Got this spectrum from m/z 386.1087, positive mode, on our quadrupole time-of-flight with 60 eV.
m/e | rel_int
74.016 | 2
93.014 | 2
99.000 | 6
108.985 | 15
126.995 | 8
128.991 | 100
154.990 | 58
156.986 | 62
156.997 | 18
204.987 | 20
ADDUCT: [M+H]+
FORMULA: C17H18ClF2N3O3
SMILES: CC(C)C(NC(=O)c1cc(Cl)ccc1OC(F)F)c1nc(C2CC2)no1
